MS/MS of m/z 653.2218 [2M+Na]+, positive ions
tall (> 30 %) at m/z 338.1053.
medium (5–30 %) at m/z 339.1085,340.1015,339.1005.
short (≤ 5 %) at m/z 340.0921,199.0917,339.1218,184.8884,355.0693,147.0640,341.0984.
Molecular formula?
C15H17N5OS
Precursor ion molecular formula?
C30H34N10NaO2S2+
Fragmentation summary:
338.1053 C15H17N5NaOS+
Resolved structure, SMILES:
Cc1csc(CNC(=O)c2cc(C)nc3c2c(C)nn3C)n1
What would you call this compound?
1,3,6-trimethyl-N-[(4-methyl-1,3-thiazol-2-yl)methyl]-1H-pyrazolo[3,4-b]pyridine-4-carboxamide
Instrument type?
Bruker timsTOF Pro 2
Collision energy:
40 eV
CCS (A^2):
235.2
